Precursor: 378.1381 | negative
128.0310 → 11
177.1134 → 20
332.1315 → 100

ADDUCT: [M+HCOO]-
CANDIDATE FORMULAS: C16H17F2N5O (-0.7 ppm), C11H23N7OS2 (-2.0 ppm), C12H24N5O2PS (+3.2 ppm), C15H21F2NO5 (+3.4 ppm), C12H26Cl2FN3O2 (+3.9 ppm); 24 CHNOPSFCl formulas within 5 ppm
FORMULA: C16H17F2N5O
GROUPS: urea, benzene ring, piperazine, aryl fluoride
SMILES: Cc1ccc(N2CCN(C(=O)Nc3cc(F)cc(F)c3)CC2)nn1
NAME: N-(3,5-difluorophenyl)-4-(6-methylpyridazin-3-yl)piperazine-1-carboxamide
INSTRUMENT: Orbitrap ID-X
COLLISION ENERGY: 20% (normalized)
